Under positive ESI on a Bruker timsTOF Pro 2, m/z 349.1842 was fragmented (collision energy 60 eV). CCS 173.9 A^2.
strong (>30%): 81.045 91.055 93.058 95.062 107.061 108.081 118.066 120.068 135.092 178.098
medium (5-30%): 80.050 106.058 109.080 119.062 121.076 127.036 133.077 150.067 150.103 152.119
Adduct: [M+H]+
Precursor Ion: C18H23F2N4O+
Fragments: 178.098 C9H12N3O+; 135.092 C8H11N2+; 108.081 C7H10N+; 107.061 C6H7N2+; 81.045 C4H5N2+
Formula: C18H22F2N4O
Smiles: CC(CNC(=O)N1CCC(c2c[nH]cn2)CC1)c1ccc(F)cc1F
